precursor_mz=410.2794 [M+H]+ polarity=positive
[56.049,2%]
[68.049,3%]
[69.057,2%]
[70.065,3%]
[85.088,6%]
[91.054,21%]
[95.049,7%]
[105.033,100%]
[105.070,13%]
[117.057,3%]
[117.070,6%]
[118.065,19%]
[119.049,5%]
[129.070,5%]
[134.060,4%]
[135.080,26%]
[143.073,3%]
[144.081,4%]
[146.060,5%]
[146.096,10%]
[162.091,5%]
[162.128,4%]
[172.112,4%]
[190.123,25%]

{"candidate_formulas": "C20H36ClN7 (+0.1 ppm), C17H39N5O4S (-0.4 ppm), C25H35N3O2 (-2.0 ppm), C19H41Cl2N5 (-4.3 ppm); 19 CHNOPSFCl formulas within 5 ppm", "formula": "C25H35N3O2", "groups": "amide; methoxy; secondary amine; tertiary amine; benzene ring; pyrrolidine", "smiles": "CCN(CC)Cc1ccc(C(=O)N(CCc2ccccc2OC)C2CCNC2)cc1", "instrument": "Orbitrap ID-X", "collision_energy": "60% (normalized)"}
